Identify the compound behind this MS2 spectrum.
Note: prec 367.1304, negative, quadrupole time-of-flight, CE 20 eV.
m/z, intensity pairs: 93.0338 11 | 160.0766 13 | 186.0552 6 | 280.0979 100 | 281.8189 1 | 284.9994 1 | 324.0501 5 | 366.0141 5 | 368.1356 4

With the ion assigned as [M+HCOO]-, the free molecule has mass 367.1304 - 44.9982 = 322.1322.
Formula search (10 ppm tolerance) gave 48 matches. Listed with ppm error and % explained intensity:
C12H18N8OS -0.7 ppm, 88%
C19H18N2O3 +1.4 ppm, 88%
C17H15FN6 -6.3 ppm, 88%
Fragment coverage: C19H18N2O3 equals C17H15FN6. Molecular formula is C19H18N2O3 (+1.4 ppm, RDBE 12).
Here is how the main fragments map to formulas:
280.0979 C17H14NO3-, loss of C3H5NO2
186.0552 C11H8NO2-, loss of C9H11NO3
160.0766 C10H10NO-, loss of C10H9NO4
93.0338 C6H5O-, loss of C14H14N2O4
Matched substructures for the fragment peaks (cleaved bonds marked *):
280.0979 *C1(O)CCN(C(=O)c2ccccc2Oc2ccccc2)C1
186.0552 *c1ccccc1C(=O)N1CCC(*)(O)C1
93.0338 *Oc1ccccc1
Best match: N#CCC1(O)CCN(C(=O)c2ccccc2Oc2ccccc2)C1 [C19H18N2O3]
